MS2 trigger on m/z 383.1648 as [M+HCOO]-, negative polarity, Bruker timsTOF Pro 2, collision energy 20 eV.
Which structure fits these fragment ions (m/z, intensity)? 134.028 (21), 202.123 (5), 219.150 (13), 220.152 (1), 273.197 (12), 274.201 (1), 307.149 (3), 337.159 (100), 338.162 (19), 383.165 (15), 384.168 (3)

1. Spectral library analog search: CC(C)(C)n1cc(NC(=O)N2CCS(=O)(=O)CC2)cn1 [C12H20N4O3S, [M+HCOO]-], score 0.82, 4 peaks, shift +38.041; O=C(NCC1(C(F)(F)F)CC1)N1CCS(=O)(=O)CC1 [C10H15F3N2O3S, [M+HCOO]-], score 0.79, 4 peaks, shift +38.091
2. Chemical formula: C17H26N2O3S
3. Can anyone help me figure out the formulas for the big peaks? 337.159 C17H25N2O3S-; 273.197 C17H25N2O-; 219.150 C13H19N2O-; 202.123 C13H16NO-; 134.028 C4H8NO2S-
4. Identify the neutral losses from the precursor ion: CH2O2 (formic acid from the adduct) to 337.159
5. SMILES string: CC(C)(C)CC(NC(=O)NCC1CS(=O)(=O)C1)c1ccccc1
